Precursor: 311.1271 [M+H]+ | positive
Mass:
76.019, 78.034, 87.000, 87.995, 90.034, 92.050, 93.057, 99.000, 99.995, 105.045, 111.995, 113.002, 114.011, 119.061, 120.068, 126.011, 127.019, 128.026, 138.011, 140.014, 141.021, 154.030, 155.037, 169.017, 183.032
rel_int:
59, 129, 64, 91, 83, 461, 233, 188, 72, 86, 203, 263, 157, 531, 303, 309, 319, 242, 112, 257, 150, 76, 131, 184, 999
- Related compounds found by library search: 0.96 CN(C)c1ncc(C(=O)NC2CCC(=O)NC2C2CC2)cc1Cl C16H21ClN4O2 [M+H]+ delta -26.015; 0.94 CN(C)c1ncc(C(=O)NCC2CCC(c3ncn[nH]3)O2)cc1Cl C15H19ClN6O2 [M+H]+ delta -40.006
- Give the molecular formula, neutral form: C14H19ClN4O2
- What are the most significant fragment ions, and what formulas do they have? 183.032 C8H8ClN2O+; 119.061 C7H7N2+; 92.050 C6H6N+
- What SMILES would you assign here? CC1C(=O)NCCCN1C(=O)c1cnc(N(C)C)c(Cl)c1
- Which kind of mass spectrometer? Bruker timsTOF Pro 2
- Which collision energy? 60 eV
- Collision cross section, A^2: 173.8
